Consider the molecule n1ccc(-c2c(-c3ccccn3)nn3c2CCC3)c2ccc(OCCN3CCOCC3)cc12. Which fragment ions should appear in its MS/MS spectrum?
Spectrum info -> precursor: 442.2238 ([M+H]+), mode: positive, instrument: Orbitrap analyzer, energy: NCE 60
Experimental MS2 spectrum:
tall: 114.091
medium: 70.065
short: 42.034,84.080,86.096
